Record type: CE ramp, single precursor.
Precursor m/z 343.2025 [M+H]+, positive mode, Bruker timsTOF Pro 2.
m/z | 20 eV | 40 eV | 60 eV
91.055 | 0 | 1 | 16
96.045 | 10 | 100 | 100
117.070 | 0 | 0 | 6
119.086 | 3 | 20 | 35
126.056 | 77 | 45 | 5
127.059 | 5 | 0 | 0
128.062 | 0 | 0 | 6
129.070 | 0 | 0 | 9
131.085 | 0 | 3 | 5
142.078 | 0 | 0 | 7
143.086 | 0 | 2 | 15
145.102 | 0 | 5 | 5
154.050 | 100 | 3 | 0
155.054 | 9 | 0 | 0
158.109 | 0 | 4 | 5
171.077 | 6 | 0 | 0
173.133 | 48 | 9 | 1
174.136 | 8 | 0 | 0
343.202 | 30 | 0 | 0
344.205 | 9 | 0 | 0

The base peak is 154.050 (C7H8NO3+) when the collision energy is low and 96.045 (C5H6NO+) when it is high.
Interpreted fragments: 173.133 C13H17+, 154.050 C7H8NO3+, 143.086 C11H11+, 126.056 C6H8NO2+, 119.086 C9H11+, 96.045 C5H6NO+, 91.055 C7H7+
What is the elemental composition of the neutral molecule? C20H26N2O3
Suggested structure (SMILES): Cc1cc(COCC(=O)N2CCCCC2c2cccc(C)c2C)no1
